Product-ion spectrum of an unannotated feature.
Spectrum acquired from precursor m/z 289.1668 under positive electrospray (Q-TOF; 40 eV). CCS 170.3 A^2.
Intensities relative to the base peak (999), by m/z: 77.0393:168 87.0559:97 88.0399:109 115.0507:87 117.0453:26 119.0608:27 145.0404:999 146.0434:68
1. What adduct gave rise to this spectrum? [M+H]+
2. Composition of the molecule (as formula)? C15H20N4O2
3. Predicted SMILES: CN(CC(=O)NC(C)(C)C)c1nc(-c2ccccc2)no1
